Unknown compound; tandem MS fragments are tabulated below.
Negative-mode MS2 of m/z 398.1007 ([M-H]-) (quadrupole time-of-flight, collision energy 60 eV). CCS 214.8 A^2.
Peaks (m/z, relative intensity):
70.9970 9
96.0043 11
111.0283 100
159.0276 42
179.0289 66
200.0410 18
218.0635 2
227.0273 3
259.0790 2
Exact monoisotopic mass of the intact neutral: 399.1075
Candidate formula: C20H21N3O2S2
Can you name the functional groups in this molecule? amide, benzene ring, thiophene, thiazole
Proposed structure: Cc1sc(C(=O)Nc2nc(-c3ccc(C(C)NC(C)=O)cc3)cs2)cc1C
Proposed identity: N-{4-[4-(1-acetamidoethyl)phenyl]-1,3-thiazol-2-yl}-4,5-dimethylthiophene-2-carboxamide
